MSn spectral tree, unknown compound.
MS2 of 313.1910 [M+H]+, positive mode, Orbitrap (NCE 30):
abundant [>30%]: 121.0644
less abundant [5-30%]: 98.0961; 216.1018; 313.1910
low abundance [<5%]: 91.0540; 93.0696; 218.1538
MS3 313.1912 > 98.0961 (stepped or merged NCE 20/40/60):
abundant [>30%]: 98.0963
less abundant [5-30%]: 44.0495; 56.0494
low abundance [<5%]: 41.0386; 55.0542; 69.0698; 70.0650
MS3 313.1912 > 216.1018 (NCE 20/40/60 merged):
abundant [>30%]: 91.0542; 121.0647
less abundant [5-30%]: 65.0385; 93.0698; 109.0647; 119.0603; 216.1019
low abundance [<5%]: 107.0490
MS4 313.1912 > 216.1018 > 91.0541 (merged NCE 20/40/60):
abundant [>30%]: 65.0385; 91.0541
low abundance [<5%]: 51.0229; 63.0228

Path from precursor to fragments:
C19H25N2O2+ -(C13H13NO2)-> C6H12N+
C19H25N2O2+ -(C6H11N)-> C13H14NO2+ -(C6H7NO2)-> C7H7+
Q: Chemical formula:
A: C19H24N2O2
Q: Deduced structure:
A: COc1ccccc1CN1CCCC(COc2ccncc2)C1
